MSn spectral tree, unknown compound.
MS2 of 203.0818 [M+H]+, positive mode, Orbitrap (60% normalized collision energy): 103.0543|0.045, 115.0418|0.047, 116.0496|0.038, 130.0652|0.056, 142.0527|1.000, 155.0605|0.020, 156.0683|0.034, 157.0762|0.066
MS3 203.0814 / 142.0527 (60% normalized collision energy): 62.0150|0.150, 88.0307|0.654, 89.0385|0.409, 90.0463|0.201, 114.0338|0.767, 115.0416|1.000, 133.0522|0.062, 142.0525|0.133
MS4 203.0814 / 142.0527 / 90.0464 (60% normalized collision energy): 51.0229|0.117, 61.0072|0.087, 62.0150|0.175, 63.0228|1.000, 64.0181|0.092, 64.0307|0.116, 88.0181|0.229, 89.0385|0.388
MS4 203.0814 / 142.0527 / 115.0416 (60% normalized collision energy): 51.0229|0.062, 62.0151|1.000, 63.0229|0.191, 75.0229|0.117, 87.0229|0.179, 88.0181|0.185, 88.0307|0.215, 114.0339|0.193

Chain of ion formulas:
C11H11N2O2+, minus C2H5O2 gives C9H6N2+, minus C2N2 gives C7H6+
C11H11N2O2+, minus C2H5O2 gives C9H6N2+, minus CHN gives C8H5N+
{"formula": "C11H10N2O2", "smiles": "c1(-c2cn(C)c(C(=O)O)n2)ccccc1"}
